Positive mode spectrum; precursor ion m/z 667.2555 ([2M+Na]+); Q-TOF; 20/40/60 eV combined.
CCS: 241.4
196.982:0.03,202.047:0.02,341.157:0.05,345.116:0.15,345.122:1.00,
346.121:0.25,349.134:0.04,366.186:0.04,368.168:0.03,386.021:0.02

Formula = C19H18N2O3
Groups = amide, benzene ring, furan
Smiles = CC(=O)Nc1ccc(C(=O)NCCc2cc3ccccc3o2)cc1
